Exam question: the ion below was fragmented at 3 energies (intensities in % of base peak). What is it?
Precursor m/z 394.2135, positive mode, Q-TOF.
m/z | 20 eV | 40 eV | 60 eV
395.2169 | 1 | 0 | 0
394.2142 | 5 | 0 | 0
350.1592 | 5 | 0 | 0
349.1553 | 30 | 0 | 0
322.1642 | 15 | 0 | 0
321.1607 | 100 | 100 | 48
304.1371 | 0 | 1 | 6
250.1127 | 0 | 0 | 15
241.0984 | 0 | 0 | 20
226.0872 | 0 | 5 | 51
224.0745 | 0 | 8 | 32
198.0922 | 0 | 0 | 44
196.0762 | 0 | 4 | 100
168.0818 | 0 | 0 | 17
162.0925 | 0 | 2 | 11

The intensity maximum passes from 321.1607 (C20H21N2O2+) at low energy to 196.0762 (C13H10NO+) at high energy.
1. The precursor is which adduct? [M+H]+
2. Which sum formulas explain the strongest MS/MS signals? 349.1553 C21H21N2O3+, 321.1607 C20H21N2O2+, 250.1127 C16H14N2O+, 241.0984 C14H13N2O2+, 226.0872 C14H12NO2+, 198.0922 C13H12NO+, 196.0762 C13H10NO+, 168.0818 C12H10N+
3. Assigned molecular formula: C23H27N3O3
4. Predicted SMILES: CN(C)C(=O)C1(NC(=O)c2cncc(-c3ccc4c(c3)CCO4)c2)CCCCC1
5. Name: 5-(2,3-dihydro-1-benzofuran-5-yl)-N-[1-(dimethylcarbamoyl)cyclohexyl]pyridine-3-carboxamide
